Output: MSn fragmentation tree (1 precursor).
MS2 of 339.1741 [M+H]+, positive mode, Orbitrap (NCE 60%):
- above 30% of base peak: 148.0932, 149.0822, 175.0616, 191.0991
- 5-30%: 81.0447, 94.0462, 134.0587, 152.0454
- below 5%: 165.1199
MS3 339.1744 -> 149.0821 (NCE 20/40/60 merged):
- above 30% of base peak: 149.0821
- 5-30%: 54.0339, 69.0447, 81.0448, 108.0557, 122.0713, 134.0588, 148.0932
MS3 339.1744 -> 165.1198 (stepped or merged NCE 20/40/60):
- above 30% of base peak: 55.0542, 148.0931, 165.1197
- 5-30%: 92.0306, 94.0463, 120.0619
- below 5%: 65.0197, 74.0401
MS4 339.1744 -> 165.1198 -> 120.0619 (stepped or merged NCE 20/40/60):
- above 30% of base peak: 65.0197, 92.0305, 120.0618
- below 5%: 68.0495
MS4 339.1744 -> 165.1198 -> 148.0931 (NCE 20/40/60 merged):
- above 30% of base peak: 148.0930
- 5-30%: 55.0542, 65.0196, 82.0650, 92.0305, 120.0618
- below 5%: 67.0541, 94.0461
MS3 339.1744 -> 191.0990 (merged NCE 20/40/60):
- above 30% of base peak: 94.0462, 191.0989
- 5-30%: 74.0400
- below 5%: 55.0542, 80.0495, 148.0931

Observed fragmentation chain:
C15H21F2N6O+ -(C8H12F2N2O)-> C7H9N4+
C15H21F2N6O+ -(C8H6N4O)-> C7H15F2N2+ -(C2H7N)-> C5H8F2N+
C15H21F2N6O+ -(C8H6N4O)-> C7H15F2N2+ -(H3N)-> C7H12F2N+
C15H21F2N6O+ -(C7H8N4)-> C8H13F2N2O+
Formula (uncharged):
C15H20F2N6O
Elucidated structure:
Cc1cc2nccc(NC(=O)NC3CCN(CC(F)F)CC3)n2n1
